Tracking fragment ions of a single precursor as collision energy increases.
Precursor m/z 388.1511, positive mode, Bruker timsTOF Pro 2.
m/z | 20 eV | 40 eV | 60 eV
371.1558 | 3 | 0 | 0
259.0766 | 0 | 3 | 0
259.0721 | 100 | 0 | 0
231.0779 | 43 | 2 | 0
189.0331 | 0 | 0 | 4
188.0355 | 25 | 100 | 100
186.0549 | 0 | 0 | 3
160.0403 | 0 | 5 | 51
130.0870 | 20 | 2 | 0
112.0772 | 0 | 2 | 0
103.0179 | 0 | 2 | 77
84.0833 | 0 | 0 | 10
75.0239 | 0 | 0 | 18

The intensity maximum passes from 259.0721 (C13H11N2O4+) at low energy to 188.0355 (C10H6NO3+) at high energy.
1. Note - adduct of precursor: [M+H]+
2. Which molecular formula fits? C19H21N3O6
3. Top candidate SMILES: CN(CC(=O)N1CCCC(C(=O)O)C1)C(=O)c1ccc2c(c1)C(=O)N(C)C2=O
